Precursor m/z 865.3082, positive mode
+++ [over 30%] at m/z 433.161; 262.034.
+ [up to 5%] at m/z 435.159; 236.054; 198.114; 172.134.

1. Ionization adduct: [2M+H]+
2. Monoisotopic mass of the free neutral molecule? 432.1519
3. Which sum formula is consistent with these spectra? C22H25FN2O4S
4. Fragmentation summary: 172.134 C9H18NO2+
5. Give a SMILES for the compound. Cc1cc(NC(=O)c2cccc(F)c2)sc1C(=O)N1CC(C)OC2(CCOCC2)C1
6. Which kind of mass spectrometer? Bruker timsTOF Pro 2
7. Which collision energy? stepped 20/40/60 eV
8. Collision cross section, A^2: 288.7
